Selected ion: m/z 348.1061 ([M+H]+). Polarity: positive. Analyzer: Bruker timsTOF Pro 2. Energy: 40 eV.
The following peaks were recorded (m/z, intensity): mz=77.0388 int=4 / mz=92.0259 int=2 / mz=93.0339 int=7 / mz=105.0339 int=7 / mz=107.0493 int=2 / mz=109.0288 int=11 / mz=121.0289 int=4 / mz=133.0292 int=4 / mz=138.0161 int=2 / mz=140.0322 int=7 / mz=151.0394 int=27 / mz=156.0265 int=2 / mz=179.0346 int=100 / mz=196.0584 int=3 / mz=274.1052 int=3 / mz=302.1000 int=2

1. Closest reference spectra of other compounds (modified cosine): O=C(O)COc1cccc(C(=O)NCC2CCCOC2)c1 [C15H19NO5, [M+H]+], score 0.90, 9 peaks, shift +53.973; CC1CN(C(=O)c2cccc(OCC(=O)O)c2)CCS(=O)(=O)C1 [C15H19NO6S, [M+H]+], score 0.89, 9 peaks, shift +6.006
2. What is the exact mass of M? 347.0981
3. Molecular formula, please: C15H16F3NO5
4. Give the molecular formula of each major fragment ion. 151.0394 C8H7O3+, 140.0322 C4H5F3NO+, 121.0289 C7H5O2+, 109.0288 C6H5O2+, 105.0339 C7H5O+, 93.0339 C6H5O+, 77.0388 C6H5+
5. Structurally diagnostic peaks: 105.0339 = benzoyl, 77.0388 = phenyl
6. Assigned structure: CC1CN(C(=O)c2cccc(OCC(=O)O)c2)CC(C(F)(F)F)O1
